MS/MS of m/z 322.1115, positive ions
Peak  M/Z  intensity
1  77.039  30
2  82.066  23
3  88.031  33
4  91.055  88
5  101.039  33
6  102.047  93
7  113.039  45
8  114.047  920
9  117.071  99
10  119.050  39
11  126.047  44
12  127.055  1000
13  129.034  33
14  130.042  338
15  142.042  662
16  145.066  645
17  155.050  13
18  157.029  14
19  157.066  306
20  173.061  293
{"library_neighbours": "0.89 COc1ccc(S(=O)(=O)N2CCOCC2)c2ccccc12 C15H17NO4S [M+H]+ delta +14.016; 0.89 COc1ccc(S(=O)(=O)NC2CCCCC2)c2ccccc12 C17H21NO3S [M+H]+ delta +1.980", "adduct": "[M+H]+", "formula": "C16H19NO4S", "precursor_ion": "C16H20NO4S+", "fragments": "157.066 C11H9O+; 145.066 C10H9O+; 142.042 C10H6O+; 127.055 C10H7+; 126.047 C10H6+; 117.071 C9H9+; 114.047 C9H6+; 113.039 C9H5+", "smiles": "COc1ccc(S(=O)(=O)N2CCC(CO)C2)c2ccccc12", "instrument": "Bruker timsTOF Pro 2", "collision_energy": "60 eV", "ccs": "168.3"}
